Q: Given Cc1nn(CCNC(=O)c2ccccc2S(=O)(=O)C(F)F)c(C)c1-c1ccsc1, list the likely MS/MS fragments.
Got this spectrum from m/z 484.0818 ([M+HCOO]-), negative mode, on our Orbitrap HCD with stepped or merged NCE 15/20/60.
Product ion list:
# HIGH, over 30%
177.0482 388.0792
# MID, 5 to 30%
324.1171
